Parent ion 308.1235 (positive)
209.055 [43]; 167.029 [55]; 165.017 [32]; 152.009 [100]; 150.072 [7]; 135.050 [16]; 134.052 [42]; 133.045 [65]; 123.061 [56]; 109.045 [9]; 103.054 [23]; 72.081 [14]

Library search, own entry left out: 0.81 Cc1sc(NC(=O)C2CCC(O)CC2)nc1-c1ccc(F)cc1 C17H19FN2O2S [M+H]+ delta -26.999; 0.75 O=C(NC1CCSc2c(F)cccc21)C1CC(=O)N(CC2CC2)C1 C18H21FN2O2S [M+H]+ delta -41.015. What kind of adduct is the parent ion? [M+H]+. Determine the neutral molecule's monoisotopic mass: 307.1155. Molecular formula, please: C15H18FN3OS. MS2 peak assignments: 209.055 C10H10FN2S+, 109.045 C7H6F+, 72.081 C4H10N+. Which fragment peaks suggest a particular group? 109.045 = fluorobenzyl; 72.081 = valine immonium. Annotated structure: Cc1sc(NC(=O)C(N)C(C)C)nc1-c1ccc(F)cc1. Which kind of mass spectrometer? Bruker timsTOF Pro 2. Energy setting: 60 eV. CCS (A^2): 174.7.
